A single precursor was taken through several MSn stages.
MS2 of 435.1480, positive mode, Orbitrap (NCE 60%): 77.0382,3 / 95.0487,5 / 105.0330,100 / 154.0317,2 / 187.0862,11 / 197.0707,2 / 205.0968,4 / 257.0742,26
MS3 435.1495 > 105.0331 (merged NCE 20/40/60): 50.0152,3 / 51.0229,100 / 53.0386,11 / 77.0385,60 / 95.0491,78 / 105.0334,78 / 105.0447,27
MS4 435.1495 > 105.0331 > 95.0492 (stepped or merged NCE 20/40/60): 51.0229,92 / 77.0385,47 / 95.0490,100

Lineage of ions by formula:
C23H23N4O3S+ -(C16H18N4O2S)-> C7H5O+
ADDUCT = [M+H]+
FORMULA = C23H22N4O3S
SMILES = O=C(CNC(=O)c1ccccc1)NCCSc1ccc(C(=O)Nc2ccccc2)cn1
NAME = N-PHENYL-6-({2-[2-(PHENYLFORMAMIDO)ACETAMIDO]ETHYL}SULFANYL)PYRIDINE-3-CARBOXAMIDE
